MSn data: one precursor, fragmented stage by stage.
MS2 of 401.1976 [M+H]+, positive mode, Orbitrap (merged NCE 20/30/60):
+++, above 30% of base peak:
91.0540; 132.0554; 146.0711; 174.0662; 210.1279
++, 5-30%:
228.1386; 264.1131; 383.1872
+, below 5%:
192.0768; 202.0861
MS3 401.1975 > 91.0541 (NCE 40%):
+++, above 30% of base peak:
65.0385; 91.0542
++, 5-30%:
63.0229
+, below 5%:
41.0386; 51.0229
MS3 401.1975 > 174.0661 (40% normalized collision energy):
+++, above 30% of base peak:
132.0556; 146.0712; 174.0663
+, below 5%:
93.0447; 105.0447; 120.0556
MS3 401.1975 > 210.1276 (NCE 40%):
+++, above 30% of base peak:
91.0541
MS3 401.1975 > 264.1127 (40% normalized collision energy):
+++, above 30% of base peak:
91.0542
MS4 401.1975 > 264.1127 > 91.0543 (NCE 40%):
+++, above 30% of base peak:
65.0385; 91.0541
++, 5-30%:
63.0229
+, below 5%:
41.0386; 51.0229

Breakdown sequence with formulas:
C24H25N4O2+ -(C17H18N4O2)-> C7H7+
C24H25N4O2+ -(C15H17NO)-> C9H8N3O+
C24H25N4O2+ -(C9H9N3O2)-> C15H16N+
C24H25N4O2+ -(C8H11NO)-> C16H14N3O+ -(C9H7N3O)-> C7H7+
Formula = C24H24N4O2
Smiles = O=C(CCc1nc2ncccc2[nH]1)N(Cc1ccccc1)CC(O)c1ccccc1
